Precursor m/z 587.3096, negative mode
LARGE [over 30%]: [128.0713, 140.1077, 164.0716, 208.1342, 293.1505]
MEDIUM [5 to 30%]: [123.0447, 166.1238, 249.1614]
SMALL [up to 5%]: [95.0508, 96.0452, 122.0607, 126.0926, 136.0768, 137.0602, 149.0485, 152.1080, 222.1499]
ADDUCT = [2M-H]-
NEUTRAL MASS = 294.1580
FORMULA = C15H22N2O4
PRECURSOR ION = C30H43N4O8-
GROUPS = carboxylic acid; amide; piperidine
SMILES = Cc1noc(C)c1CC(C)C(=O)N1CCCCC1C(=O)O
NAME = 1-[3-(3,5-dimethyl-1,2-oxazol-4-yl)-2-methylpropanoyl]piperidine-2-carboxylic acid
INSTRUMENT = Bruker timsTOF Pro 2
COLLISION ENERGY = 60 eV
CCS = 236.3
